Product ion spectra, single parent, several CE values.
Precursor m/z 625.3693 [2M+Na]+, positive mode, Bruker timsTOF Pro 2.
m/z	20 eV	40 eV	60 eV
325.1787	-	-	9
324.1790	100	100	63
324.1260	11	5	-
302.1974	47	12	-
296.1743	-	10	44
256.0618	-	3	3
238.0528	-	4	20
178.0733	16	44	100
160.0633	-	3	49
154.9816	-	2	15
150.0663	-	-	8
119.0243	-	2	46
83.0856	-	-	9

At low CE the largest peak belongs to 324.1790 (C16H23N5NaO+); by high CE, 178.0733 (C7H8N5O+) is largest.
{"fragments": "324.1790 C16H23N5NaO+, 178.0733 C7H8N5O+, 160.0633 C7H6N5+", "formula": "C16H23N5O", "smiles": "[nH]1nnc2nc(C(=O)N(C)C3CCCC3C(C)(C)C)ccc12"}
